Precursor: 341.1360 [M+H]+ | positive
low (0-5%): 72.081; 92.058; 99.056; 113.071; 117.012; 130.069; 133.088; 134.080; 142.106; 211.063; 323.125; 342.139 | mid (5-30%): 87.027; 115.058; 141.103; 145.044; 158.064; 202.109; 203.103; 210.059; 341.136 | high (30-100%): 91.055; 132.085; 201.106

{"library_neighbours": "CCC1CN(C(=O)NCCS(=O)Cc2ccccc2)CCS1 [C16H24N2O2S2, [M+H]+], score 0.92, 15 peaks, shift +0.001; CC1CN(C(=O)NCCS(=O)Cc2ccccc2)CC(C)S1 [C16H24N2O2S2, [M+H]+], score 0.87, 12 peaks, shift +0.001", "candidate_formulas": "C16H24N2O2S2 (+2.4 ppm), C13H22F6OS (-2.4 ppm), C13H26ClN2O4P (-9.3 ppm), C21H24S2 (-9.5 ppm); 66 CHNOPSFCl formulas within 10 ppm", "formula": "C16H24N2O2S2", "diagnostic_ions": "91.055 = benzyl/tropylium", "smiles": "CC1(C)CN(C(=O)NCCS(=O)Cc2ccccc2)CCS1", "instrument": "Bruker timsTOF Pro 2", "collision_energy": "stepped 20/40/60 eV", "ccs": "180.3"}
